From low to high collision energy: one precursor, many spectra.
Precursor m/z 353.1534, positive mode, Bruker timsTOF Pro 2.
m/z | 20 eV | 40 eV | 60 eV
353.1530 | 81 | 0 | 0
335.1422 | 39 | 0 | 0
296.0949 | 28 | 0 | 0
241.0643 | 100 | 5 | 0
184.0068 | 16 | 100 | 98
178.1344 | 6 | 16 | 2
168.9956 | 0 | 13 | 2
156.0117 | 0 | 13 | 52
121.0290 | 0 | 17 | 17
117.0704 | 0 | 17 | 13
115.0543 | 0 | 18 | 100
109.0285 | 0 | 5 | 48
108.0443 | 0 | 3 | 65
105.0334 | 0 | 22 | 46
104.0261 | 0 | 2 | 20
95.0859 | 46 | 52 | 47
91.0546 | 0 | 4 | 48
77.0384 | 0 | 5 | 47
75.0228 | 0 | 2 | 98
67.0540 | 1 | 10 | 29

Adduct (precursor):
[M+H]+
Which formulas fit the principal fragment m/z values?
335.1422 C17H23N2O3S+; 296.0949 C14H18NO4S+; 241.0643 C10H13N2O3S+; 184.0068 C7H6NO3S+; 168.9956 C7H5O3S+; 156.0117 C6H6NO2S+; 105.0334 C7H5O+; 104.0261 C7H4O+
Anyone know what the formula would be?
C17H24N2O4S
Structure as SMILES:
C=CCNC(=O)c1cccc(S(=O)(=O)NC2CCC(CO)CC2)c1
